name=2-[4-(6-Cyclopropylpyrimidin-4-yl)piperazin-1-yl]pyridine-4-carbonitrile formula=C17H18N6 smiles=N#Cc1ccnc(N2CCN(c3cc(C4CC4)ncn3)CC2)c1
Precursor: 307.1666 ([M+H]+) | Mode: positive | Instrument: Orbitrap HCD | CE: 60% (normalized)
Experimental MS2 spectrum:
ProductMz  Int. %  assignment
172.087  100  C10H10N3+
162.102  21  C9H12N3+
157.063  8  C9H7N3+
148.050  3
146.071  6  C8H8N3+
144.055  4  C8H6N3+
135.091  13  C8H11N2+
134.083  5  C8H10N2+
130.040  5  C7H4N3+
121.076  3  C7H9N2+
121.039  18
118.065  5  C8H8N+
108.080  5
91.054  33
